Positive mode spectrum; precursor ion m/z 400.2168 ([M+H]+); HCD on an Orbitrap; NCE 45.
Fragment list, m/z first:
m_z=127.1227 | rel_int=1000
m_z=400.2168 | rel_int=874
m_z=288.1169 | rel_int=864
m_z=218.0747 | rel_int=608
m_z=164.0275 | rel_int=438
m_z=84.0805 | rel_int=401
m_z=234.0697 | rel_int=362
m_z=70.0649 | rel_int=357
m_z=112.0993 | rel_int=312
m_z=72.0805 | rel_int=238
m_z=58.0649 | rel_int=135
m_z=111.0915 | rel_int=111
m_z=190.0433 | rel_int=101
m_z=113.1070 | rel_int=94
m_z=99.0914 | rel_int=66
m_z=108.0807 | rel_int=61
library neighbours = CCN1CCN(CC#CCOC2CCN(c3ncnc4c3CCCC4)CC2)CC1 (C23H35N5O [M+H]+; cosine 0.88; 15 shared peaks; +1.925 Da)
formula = C21H29N5OS
smiles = c1cncc2nc(N3CCC(OCC#CCN4CCN(CC)CC4)CC3)sc12
name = 1-ethyl-4-{4-[(1-{[1,3]thiazolo[4,5-c]pyridin-2-yl}piperidin-4-yl)oxy]but-2-yn-1-yl}piperazine
